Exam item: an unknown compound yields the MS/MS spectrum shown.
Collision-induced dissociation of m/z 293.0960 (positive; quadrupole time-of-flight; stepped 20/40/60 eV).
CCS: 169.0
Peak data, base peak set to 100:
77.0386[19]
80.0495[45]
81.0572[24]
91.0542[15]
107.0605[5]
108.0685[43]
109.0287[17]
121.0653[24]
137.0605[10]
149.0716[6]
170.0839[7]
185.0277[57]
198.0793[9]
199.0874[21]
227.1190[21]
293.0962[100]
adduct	[M+H]+
formula	C14H16N2O3S
smiles	N(c1cc(C)ccn1)S(=O)(=O)c1ccc(OCC)cc1
name	4-ethoxy-N-(4-methylpyridin-2-yl)benzene-1-sulfonamide
